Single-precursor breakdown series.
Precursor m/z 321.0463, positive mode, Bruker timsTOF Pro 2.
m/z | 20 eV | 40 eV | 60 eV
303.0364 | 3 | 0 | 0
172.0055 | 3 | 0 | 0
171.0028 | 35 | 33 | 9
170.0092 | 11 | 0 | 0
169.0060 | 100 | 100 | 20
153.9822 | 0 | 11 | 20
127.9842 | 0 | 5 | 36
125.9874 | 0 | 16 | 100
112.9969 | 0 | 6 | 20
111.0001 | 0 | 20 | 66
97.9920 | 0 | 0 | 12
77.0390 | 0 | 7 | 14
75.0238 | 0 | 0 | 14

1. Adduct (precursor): [M+H]+
2. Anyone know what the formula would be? C15H13ClN2O2S
3. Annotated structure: c1(C#N)c(NC(=O)c2cc(Cl)ccc2OC)sc(C)c1C
